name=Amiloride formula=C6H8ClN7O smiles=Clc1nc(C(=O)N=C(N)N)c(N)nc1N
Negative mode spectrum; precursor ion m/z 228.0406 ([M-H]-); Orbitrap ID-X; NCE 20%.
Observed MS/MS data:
S (>30%): 143.0130, 186.0187, 228.0403
M (5-30%): 41.9983, 108.0203, 168.9922, 211.0137
